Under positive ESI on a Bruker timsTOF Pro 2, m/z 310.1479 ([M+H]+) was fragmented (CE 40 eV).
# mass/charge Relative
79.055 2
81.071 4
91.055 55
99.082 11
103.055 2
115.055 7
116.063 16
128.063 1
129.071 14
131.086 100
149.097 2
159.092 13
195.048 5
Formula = C16H23NO3S
Fragments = 131.086 C10H11+, 116.063 C9H8+, 91.055 C7H7+
Smiles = O=S(=O)(NCC1CCOCC1)c1ccc2c(c1)CCCC2
Name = N-[(oxan-4-yl)methyl]-5,6,7,8-tetrahydronaphthalene-2-sulfonamide
